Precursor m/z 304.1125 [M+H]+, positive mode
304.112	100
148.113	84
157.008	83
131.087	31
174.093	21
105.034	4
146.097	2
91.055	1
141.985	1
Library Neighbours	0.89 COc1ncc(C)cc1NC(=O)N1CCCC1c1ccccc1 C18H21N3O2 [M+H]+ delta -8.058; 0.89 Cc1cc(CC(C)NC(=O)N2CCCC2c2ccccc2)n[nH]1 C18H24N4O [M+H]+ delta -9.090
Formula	C15H17N3O2S
Fragments	174.093 C11H12NO+, 157.008 C5H5N2O2S+, 148.113 C10H14N+, 131.087 C10H11+
Smiles	COc1cnc(NC(=O)N2CCC(c3ccccc3)C2)s1
Instrument	Bruker timsTOF Pro 2
Collision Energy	20 eV
